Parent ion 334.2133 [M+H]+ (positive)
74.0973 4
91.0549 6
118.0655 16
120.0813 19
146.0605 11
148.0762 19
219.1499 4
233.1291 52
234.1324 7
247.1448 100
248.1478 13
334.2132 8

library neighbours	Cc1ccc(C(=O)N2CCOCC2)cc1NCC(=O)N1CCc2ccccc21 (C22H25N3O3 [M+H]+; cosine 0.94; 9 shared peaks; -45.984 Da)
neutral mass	333.2052
formula	C18H27N3O3
fragments	247.1448 C14H19N2O2+; 233.1291 C13H17N2O2+; 120.0813 C8H10N+
neutral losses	C4H9NO (morpholine) to 247.1448
groups	amide, aniline nitrogen, benzene ring, morpholine
smiles	O=C(c1ccc(C)c(NCC(=O)N(CC)CC)c1)N1CCOCC1
instrument	Bruker timsTOF Pro 2
collision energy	20/40/60 eV combined
ccs	180.5
